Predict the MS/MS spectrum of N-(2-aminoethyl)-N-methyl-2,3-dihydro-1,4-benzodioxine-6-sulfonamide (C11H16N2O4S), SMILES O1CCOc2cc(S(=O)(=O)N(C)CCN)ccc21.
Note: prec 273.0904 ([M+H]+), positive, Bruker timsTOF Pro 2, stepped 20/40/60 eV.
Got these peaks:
high [30-100%]:
107.0131	135.0448	199.0065	256.0647	273.0914
mid [5-30%]:
151.0398
low [0-5%]:
77.0387	79.0181	137.0380	163.0508
CCS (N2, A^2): 165.3
